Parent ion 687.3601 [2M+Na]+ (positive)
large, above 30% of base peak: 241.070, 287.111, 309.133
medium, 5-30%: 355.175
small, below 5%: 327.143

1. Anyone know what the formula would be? C17H24N4O3
2. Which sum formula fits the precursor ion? C34H48N8NaO6+
3. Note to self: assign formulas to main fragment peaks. 355.175 C17H24N4NaO3+; 309.133 C15H18N4NaO2+; 287.111 C12H16N4NaO3+
4. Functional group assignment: ester, tertiary amine, pyrazole, pyrimidine
5. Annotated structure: c1c(CN(C)C(C)C2CC2)[nH]c2c(C(=O)OCC)c(C)nn2c1=O
6. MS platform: Bruker timsTOF Pro 2
7. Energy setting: 60 eV
8. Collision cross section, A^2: 287.9
